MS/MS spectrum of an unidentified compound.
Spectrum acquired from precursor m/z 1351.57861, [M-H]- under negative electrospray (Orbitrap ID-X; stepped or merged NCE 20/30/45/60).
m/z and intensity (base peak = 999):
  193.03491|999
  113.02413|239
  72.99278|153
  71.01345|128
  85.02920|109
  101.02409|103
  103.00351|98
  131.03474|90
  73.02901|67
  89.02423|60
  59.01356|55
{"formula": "C62H96O32", "class": "Lipids and lipid-like molecules > Prenol lipids > Terpene glycosides", "smiles": "CC(=O)OC1C(C)OC(OC(=O)C23CCC4(C)C(=CCC5C6(C)CC(O)C(OC7OC(C(=O)O)C(O)C(O)C7O)C(C)(C(=O)O)C6CCC54C)C2CC(C)(C)CC3O)C(OC2OC(C)C(O)C(OC3OC(CO)C(O)C(O)C3O)C2O)C1OC1OC(CO)C(O)C(O)C1O"}
